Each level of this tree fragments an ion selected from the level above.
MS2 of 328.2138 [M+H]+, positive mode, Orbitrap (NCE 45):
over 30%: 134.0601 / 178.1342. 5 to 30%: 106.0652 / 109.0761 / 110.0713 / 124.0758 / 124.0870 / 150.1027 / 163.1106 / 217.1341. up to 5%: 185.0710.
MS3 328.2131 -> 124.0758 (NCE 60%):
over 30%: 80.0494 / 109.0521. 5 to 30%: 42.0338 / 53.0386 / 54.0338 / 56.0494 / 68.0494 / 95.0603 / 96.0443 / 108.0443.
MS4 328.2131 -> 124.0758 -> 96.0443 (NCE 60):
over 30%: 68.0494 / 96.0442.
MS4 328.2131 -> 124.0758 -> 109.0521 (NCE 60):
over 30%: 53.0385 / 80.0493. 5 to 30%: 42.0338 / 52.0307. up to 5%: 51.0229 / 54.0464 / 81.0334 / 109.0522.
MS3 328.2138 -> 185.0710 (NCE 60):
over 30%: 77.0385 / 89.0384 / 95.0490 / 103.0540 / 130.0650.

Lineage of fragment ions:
C18H26N5O+ -(C7H17N3)-> C11H9N2O+
1. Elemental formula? C18H25N5O
2. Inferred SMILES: CCc1cncc(C(=O)NC2CCCN(c3cc(C)nn3C)C2)c1
